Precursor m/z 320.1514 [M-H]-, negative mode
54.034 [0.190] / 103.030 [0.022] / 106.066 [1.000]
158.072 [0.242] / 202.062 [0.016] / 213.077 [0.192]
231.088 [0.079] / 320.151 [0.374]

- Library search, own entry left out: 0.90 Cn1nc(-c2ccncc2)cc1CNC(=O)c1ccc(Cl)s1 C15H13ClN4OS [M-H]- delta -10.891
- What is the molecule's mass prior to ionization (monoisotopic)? 321.1590
- Possible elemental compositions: C18H27NS2 (+0.6 ppm), C18H19N5O (-0.9 ppm), C15H28FNOS2 (-3.0 ppm), C17H23NO5 (+3.3 ppm), C15H20FN5O2 (-4.4 ppm); 12 CHNOPSFCl formulas within 5 ppm
- Formula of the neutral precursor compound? C18H19N5O
- Assigned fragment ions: 213.077 C11H9N4O-; 158.072 C9H8N3-; 106.066 C7H8N-
- Molecular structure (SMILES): Cc1ccccc1NC(=O)NCc1cc(-c2ccncc2)nn1C
- Instrument: Orbitrap ID-X
- Which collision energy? NCE 15/20/30/60 merged
